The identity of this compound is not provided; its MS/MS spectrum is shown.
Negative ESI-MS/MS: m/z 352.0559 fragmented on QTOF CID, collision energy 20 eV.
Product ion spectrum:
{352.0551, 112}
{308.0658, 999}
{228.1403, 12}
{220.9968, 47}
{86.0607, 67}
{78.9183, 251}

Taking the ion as [M-H]-, the neutral mass is 352.0559 + 1.0073 = 353.0632 Da.
Allowing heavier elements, C16H20BrNO3 fits at +1.5 ppm (RDBE 7).
What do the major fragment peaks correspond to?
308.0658 C15H19BrNO-, loss of carbon dioxide (CO2)
220.9968 C11H10Br-, loss of C5H9NO3
86.0607 C4H8NO-, loss of C12H11BrO2
78.9183 Br-, loss of C16H19NO3; bromide
Putative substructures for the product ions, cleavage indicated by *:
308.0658 *C(C)(C)C(=O)NC1CCCCc2cc(Br)ccc21
220.9968 *C1CCCCc2cc(Br)ccc21
86.0607 *NC(=O)C(*)(C)C
Conclusion: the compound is CC(C)(C(=O)O)C(=O)NC1CCCCc2cc(Br)ccc21, formula C16H20BrNO3.
